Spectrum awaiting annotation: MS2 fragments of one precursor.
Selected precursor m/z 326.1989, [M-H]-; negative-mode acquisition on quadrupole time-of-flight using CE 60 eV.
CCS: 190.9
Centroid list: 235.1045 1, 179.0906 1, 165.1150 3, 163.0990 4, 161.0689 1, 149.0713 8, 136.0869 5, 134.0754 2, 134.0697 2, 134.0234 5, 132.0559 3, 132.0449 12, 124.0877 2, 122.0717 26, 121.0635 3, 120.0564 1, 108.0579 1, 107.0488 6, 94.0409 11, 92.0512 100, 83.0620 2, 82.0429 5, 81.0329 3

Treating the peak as [M-H]- leaves a neutral of 326.1989 + 1.0073 = 327.2062 Da.
Within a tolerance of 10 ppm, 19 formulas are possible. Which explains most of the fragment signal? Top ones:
C18H25N5O +0.8 ppm, 98%
C15H26FN5O2 -2.7 ppm, 99%
C16H30N3O2P -4.2 ppm, 97%
C15H29N5OS -9.5 ppm, 99%
Tied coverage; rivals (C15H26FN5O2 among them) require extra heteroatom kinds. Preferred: C18H25N5O, +0.8 ppm, RDBE 9.
Assigned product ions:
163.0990 C8H11N4-, loss of C10H13NO
149.0713 C8H9N2O-, loss of C10H15N3
136.0869 C7H10N3-, loss of C11H14N2O
132.0449 C8H6NO-, loss of C10H18N4
122.0717 C6H8N3-, loss of C12H16N2O
107.0488 C7H7O-, loss of C11H17N5
94.0409 C4H4N3-, loss of C14H20N2O
92.0512 C6H6N-, loss of C12H18N4O
82.0429 C3H4N3-, loss of C15H20N2O
Product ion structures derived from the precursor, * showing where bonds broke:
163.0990 *CN1CCCC(c2nncn2*)C1
149.0713 *N(*)CC(=O)Nc1ccccc1
132.0449 *CC(=O)Nc1ccccc1
122.0717 *C(*)c1nncn1C(C)C
These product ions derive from CC(C)n1cnnc1C1CCCN(CC(=O)Nc2ccccc2)C1, molecular formula C18H25N5O.
